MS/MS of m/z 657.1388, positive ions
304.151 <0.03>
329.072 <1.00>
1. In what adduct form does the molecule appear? [2M+H]+
2. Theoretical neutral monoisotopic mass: 328.0648
3. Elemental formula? C14H17ClN2O3S
4. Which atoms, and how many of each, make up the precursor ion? C28H35Cl2N4O6S2+
5. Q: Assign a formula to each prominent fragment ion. 329.072 C14H18ClN2O3S+
6. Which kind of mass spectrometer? Bruker timsTOF Pro 2
7. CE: 20 eV
8. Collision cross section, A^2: 244.7
